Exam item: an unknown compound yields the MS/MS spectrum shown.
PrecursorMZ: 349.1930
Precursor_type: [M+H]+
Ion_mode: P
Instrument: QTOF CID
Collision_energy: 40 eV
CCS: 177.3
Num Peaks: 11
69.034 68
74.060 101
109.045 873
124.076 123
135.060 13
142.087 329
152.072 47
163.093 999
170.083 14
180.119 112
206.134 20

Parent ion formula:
C19H26FN2O3+
Which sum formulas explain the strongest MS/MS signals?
180.119 C11H15FN+, 163.093 C11H12F+, 142.087 C7H12NO2+, 109.045 C7H6F+, 74.060 C3H8NO+, 69.034 C4H5O+
Neutral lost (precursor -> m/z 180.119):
C8H11NO3
Formula:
C19H25FN2O3
Key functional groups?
amide; alcohol; benzene ring; aryl fluoride
Structure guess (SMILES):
CC(O)C(NC(=O)C1CC1)C(=O)NC1CCCC1c1ccc(F)cc1
